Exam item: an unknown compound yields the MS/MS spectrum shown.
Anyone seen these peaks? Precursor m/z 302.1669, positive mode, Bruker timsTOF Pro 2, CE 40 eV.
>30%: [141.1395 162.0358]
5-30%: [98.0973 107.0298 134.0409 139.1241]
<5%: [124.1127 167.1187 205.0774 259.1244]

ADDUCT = [M+H]+
FRAGMENTS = 162.0358 C9H5FNO+; 141.1395 C8H17N2+; 139.1241 C8H15N2+; 134.0409 C8H5FN+; 98.0973 C6H12N+
FORMULA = C17H20FN3O
GROUPS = amide; tertiary amine; benzene ring; indole; piperidine; piperazine; aryl fluoride
SMILES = O=C(c1cc2c(F)cccc2[nH]1)N1CCN2CCCCC2C1
